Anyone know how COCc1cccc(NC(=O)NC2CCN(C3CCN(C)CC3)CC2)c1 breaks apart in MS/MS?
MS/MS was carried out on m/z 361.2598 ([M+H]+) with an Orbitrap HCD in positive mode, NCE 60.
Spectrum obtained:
abundant (> 30 %)	98.0960 [C6H12N+] / 70.0648 [C4H8N+] / 55.0540 [C4H7+]
less abundant (5–30 %)	96.0804 [C6H10N+] / 44.0493 [C2H6N+]
low abundance (≤ 5 %)	83.0725 [C5H9N+] / 69.0695 [C5H9+] / 42.0337 [C2H4N+]
